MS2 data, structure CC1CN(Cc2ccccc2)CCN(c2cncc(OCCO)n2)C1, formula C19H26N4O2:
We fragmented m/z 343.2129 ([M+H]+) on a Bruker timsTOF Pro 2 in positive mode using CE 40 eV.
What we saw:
68.0507 , 22 = C4H6N+
82.0660 , 113 = C5H8N+
91.0547 , 999 = C7H7+
97.0893 , 21 = C6H11N+
124.0511 , 101 = C5H6N3O+
126.0668 , 65 = C5H8N3O+
138.0670 , 90 = C6H8N3O+
152.0824 , 140 = C7H10N3O+
166.0981 , 24 = C8H12N3O+
170.0932 , 39 = C7H12N3O2+
178.0985 , 39 = C9H12N3O+
182.0930 , 43 = C8H12N3O2+
196.1088 , 238 = C9H14N3O2+
207.1250 , 82 = C10H15N4O+
228.1134 , 43 = C13H14N3O+
237.1360 , 29 = C11H17N4O2+
343.2142 , 22 = C19H27N4O2+
